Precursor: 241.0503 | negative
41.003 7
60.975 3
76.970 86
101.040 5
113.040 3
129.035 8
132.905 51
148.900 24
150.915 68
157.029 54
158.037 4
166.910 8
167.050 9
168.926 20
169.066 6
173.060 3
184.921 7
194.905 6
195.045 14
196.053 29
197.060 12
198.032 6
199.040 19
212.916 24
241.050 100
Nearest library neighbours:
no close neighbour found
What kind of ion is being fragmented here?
[M-H]-
Formula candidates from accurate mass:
C14H10O4 (-1.4 ppm), C6H12ClFN4O3 (-2.6 ppm), C8H19O2PS2 (+4.8 ppm); 13 CHNOPSFCl formulas within 5 ppm
MolecularFormula:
C14H10O4
Key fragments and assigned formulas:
197.060 C13H9O2-, 196.053 C13H8O2-, 195.045 C13H7O2-, 101.040 C8H5-
Compound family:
Phenylpropanoids and polyketides > 2-arylbenzofuran flavonoids
Structural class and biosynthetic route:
Shikimates and Phenylpropanoids / Isoflavonoids / 2-arylbenzofurans
Resolved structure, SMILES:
Oc1cc(O)cc(-c2cc3ccc(O)cc3o2)c1
Name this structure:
Moracin M
Instrument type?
Orbitrap ID-X, MSn scans merged into one pseudo-MS2
Energy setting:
stepped or merged NCE 20/40/45/60
